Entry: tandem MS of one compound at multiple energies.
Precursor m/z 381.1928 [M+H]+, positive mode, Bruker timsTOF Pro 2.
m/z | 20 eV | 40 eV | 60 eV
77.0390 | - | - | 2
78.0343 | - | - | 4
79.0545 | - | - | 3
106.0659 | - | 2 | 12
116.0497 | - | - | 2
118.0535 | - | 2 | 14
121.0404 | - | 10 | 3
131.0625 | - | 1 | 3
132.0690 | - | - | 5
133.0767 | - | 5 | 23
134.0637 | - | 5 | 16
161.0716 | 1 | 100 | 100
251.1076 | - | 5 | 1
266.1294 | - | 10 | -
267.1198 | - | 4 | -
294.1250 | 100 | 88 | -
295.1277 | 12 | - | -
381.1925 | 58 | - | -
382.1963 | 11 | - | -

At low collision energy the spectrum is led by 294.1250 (C17H16N3O2+); at high energy, 161.0716 (C9H9N2O+) takes over.
FRAGMENTS	294.1250 C17H16N3O2+, 266.1294 C16H16N3O+, 161.0716 C9H9N2O+, 133.0767 C8H9N2+, 118.0535 C7H6N2+, 106.0659 C7H8N+
FORMULA	C21H24N4O3
SMILES	Cc1ccc(C(=O)N2CCOCC2)cc1NC(=O)c1ccc(NC2CC2)nc1
NAME	6-(cyclopropylamino)-N-[2-methyl-5-(morpholine-4-carbonyl)phenyl]pyridine-3-carboxamide
